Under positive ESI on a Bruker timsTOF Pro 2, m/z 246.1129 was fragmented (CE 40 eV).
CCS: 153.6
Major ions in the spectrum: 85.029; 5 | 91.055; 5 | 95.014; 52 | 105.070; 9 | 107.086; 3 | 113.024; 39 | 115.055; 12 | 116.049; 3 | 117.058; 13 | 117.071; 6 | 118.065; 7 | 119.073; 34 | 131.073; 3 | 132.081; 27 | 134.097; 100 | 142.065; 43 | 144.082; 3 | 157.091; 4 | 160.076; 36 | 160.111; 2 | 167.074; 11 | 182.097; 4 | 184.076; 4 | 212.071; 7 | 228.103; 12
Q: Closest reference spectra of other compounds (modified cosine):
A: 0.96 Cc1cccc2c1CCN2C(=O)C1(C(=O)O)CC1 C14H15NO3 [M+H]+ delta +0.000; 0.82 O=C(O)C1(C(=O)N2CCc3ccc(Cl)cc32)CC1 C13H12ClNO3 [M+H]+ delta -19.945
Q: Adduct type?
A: [M+H]+
Q: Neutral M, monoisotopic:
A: 245.1052
Q: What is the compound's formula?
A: C14H15NO3
Q: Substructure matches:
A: carboxylic acid, amide, benzene ring
Q: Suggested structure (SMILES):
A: C1(C(=O)O)(C(=O)N2CCc3ccc(C)cc32)CC1
Q: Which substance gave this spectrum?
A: 1-(6-methyl-2,3-dihydro-1H-indole-1-carbonyl)cyclopropane-1-carboxylic acid
